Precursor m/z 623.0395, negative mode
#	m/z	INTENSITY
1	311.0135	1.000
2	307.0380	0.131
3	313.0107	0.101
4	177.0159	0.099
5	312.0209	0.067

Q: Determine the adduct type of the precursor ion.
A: [2M-H]-
Q: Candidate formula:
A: C12H12N2O4S2
Q: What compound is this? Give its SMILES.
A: COc1csc(C(=O)NCCc2nc(C(=O)O)cs2)c1
Q: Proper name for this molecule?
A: 2-{2-[(4-methoxythiophen-2-yl)formamido]ethyl}-1,3-thiazole-4-carboxylic acid
Q: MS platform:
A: Bruker timsTOF Pro 2
Q: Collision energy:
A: 20 eV
Q: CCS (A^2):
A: 239.6
